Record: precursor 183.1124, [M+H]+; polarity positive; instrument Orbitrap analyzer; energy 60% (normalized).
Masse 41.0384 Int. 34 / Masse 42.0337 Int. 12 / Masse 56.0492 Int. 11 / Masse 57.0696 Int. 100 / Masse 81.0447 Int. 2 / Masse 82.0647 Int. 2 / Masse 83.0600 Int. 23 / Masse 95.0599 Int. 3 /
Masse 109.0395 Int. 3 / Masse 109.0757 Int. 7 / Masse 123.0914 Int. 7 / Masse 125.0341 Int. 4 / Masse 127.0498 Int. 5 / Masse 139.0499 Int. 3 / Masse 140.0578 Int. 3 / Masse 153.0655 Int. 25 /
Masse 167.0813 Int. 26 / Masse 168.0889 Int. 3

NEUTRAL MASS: 182.1055
FORMULA: C9H14N2O2
PRECURSOR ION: C9H15N2O2+
DIAGNOSTIC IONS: 57.0696 = butyl cation
GROUPS: carboxylic acid, pyrazole
SMILES: Cn1nc(C(C)(C)C)cc1C(=O)O
